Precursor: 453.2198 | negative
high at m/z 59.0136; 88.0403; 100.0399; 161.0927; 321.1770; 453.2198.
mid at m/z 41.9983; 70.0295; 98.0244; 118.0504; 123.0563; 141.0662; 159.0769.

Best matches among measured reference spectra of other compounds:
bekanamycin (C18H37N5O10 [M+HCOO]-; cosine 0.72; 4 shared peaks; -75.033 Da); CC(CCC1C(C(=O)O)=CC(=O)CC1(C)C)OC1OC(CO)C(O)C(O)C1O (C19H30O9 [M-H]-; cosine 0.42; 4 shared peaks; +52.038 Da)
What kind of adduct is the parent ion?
[M-H]-
Suggest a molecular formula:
C17H34N4O10
Major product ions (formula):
321.1770 C12H25N4O6-, 161.0927 C6H13N2O3-, 59.0136 C2H3O2-
Motif-indicating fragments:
59.0136 = acetate or sugar cross-ring ion
Natural-product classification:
Carbohydrates; Polyols; Amino cyclitols
Which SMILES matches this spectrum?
NCC1OC(OC2C(N)CC(N)C(O)C2OC2OC(CO)C(O)C2O)C(N)C(O)C1O
Any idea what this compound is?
ribostamycin
MS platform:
Orbitrap ID-X, MSn scans merged into one pseudo-MS2
Energy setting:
NCE 20/30/40/60 merged
